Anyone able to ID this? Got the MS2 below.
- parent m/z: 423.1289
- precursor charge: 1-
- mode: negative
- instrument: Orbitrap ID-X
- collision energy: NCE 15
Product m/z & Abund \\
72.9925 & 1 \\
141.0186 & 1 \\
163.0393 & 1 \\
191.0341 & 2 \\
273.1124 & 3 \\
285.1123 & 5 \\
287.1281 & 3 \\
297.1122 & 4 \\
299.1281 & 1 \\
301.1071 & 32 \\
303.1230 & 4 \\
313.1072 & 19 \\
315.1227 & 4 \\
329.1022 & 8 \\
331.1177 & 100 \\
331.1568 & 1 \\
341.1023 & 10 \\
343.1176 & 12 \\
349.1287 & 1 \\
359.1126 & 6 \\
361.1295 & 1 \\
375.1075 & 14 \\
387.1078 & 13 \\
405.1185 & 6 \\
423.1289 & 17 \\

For [M-H]- the neutral molecule weighs 423.1289 + 1.0073 = 424.1362.
120 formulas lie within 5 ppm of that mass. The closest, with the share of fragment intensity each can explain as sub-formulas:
C12H28N2O12S -0.3 ppm, 89%
C14H31ClFN2O5PS -0.5 ppm, 90%
C14H17FN10O5 -1.3 ppm, 88%
C20H24O10 -1.8 ppm, 90%
Coverage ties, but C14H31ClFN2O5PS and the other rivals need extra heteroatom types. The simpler C20H24O10 is right (-1.8 ppm; RDBE 9).
Breaking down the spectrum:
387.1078 C20H19O8-, loss of two waters (H4O2)
375.1075 C19H19O8-, loss of CH4O2
331.1177 C18H19O6-, loss of C2H4O4
313.1072 C18H17O5-, loss of C2H6O5
301.1071 C17H17O5-, loss of C3H6O5
Molecule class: Prenol lipids
The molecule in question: Pasakbumin b (C20H24O10), SMILES CC1=CC(=O)C(O)C2(C)C1CC1OC(=O)C(O)C3(O)C4(CO4)C(O)C4(O)OCC13C42.
Why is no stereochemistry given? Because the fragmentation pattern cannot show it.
